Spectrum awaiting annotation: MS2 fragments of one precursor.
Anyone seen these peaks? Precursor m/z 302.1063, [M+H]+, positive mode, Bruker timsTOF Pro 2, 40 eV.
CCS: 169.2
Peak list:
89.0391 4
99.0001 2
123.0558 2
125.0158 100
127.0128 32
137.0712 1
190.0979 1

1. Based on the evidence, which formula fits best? C16H16ClN3O
2. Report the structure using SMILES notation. N#CCCCOc1cccnc1NCc1ccc(Cl)cc1
